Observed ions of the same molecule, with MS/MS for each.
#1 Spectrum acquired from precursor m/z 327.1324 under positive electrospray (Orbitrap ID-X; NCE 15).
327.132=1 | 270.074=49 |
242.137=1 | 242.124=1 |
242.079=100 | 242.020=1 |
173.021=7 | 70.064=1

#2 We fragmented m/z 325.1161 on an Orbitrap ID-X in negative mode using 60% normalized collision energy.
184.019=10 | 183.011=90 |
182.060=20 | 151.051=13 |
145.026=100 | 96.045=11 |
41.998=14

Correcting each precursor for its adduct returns 326.1251 from 327.1324 as [M+H]+, 326.1234 from 325.1161 as [M-H]-.
{"formula": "C16H17F3N2O2", "fragments": "from the [M-H]- precursor, 182.060 C12H8NO-, 151.051 C7H7N2O2-, 145.026 C7H4F3-, 96.045 C5H6NO-, 41.998 CNO-", "smiles": "O=C(NC1CC1)C1CCCN1C(=O)c1cccc(C(F)(F)F)c1"}
